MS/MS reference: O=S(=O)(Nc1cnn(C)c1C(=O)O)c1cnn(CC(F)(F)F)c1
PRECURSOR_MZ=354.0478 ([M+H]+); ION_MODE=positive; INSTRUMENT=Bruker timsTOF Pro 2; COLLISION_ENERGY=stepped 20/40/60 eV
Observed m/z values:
# dominant [>30%]
96.0562 151.0482 310.0585 354.0480
# intermediate [5-30%]
97.0635 98.0716 137.0824 196.9994
Collision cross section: 175.8
